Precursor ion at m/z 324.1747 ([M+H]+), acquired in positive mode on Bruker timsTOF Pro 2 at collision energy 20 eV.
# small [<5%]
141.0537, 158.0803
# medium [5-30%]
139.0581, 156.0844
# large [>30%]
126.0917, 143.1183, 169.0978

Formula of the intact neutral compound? C16H25N3O2S
Connectivity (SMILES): Cc1ccc(CC(C)NC(=O)NC(C)CN2CCCC2=O)s1
